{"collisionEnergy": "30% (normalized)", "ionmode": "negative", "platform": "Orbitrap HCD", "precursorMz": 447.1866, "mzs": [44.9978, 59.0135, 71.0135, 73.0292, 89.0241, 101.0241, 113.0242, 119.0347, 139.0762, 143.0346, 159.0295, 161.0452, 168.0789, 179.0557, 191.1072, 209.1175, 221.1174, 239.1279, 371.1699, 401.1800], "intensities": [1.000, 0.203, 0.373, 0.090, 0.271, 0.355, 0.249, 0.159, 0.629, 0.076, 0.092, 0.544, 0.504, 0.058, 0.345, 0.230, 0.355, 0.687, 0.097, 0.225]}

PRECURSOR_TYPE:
[M+HCOO]-
Molecular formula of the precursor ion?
C20H31O11-
Which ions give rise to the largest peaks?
239.1279 C13H19O4-, 168.0789 C9H12O3-, 161.0452 C6H9O5-, 139.0762 C8H11O2-, 44.9978 CHO2-
Fragment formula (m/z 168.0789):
C9H12O3-
How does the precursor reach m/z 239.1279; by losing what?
C7H12O7
What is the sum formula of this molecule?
C19H30O9
Which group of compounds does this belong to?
Fatty acyl glycosides
To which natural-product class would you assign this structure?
Terpenoids / Apocarotenoids / Megastigmanes
Anyone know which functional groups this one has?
ketone, alcohol, glycoside
Q: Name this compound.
Spionoside B
Identify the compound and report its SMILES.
CC(C=CC1(O)C2(C)COC1(C)CC(=O)C2)OC1OC(CO)C(O)C(O)C1O
